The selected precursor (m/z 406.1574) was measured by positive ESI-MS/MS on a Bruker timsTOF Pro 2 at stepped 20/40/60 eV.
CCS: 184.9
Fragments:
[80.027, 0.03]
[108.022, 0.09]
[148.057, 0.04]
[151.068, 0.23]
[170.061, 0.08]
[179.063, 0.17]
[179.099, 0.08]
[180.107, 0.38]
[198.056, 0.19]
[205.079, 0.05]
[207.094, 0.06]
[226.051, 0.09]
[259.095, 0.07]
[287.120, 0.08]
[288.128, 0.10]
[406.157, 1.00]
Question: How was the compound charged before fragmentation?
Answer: [M+H]+
Question: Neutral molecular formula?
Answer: C23H20FN3O3
Question: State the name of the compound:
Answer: 2-{[5-(8-fluoro-5-methyl-2,3,4,5-tetrahydro-1H-1,5-benzodiazepine-1-carbonyl)furan-2-yl]methoxy}benzonitrile
Question: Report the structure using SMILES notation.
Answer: c1cc(COc2ccccc2C#N)oc1C(=O)N1CCCN(C)c2ccc(F)cc21
